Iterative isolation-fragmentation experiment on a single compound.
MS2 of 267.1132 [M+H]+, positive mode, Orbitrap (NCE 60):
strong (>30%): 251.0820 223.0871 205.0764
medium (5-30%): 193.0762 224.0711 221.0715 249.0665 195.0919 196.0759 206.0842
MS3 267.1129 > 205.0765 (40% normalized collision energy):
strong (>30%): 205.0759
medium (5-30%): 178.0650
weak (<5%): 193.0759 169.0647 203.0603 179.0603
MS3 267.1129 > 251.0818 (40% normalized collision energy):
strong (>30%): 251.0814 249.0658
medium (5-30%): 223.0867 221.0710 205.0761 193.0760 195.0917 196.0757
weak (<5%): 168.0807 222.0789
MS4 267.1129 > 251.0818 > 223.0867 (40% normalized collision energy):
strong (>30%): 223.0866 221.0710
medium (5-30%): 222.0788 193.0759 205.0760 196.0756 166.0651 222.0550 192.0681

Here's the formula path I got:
C16H15N2O2+ -(C2H6O2)-> C14H9N2+
C16H15N2O2+ -(CH4)-> C15H11N2O2+ -(CO)-> C14H11N2O+
Chemical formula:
C16H14N2O2
Any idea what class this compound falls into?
Benzenoids > Benzene and substituted derivatives
Structure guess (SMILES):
COc1ccc(C=C(C#N)c2cccnc2)cc1OC
